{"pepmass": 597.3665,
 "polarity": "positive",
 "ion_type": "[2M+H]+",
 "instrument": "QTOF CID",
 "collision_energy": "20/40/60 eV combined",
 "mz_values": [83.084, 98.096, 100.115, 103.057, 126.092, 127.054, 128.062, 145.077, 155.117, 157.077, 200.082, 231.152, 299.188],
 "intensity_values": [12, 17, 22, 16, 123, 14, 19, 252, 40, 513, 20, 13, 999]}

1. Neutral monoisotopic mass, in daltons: 298.1794
2. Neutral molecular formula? C17H22N4O
3. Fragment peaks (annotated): 299.188 C17H23N4O+, 157.077 C10H9N2+, 155.117 C8H15N2O+, 145.077 C9H9N2+, 126.092 C7H12NO+
4. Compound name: 3-ethyl-N-{[4-(1H-pyrazol-1-yl)phenyl]methyl}pyrrolidine-1-carboxamide
5. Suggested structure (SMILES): CCC1CCN(C(=O)NCc2ccc(-n3cccn3)cc2)C1
